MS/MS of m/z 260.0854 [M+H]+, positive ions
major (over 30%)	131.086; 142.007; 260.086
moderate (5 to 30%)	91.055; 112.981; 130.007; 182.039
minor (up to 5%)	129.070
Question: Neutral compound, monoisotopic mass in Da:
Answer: 259.0779
Question: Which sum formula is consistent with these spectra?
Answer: C13H13N3OS
Question: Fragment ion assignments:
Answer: 142.007 C4H4N3OS+; 131.086 C10H11+; 112.981 C3HN2OS+
Question: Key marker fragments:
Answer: 91.055 = benzyl/tropylium
Question: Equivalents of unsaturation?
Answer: 9
Question: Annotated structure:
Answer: O=C(c1cnsn1)N1CCCC1c1ccccc1
Question: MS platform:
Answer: Bruker timsTOF Pro 2
Question: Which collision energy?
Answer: 20 eV
Question: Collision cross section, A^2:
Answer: 151.7
